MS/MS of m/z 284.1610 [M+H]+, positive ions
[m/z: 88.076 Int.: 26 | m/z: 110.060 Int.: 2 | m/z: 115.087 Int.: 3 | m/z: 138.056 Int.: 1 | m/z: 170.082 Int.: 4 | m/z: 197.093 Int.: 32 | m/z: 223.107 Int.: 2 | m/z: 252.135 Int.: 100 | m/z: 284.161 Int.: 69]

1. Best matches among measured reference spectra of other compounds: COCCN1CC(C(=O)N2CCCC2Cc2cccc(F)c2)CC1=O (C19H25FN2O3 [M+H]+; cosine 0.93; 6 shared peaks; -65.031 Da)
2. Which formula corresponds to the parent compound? C13H21N3O4
3. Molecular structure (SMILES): O=C(C1CC(=O)N(CCOC)C1)N1CCCNC(=O)C1
4. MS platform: Bruker timsTOF Pro 2
5. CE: 20 eV
6. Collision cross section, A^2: 163.1
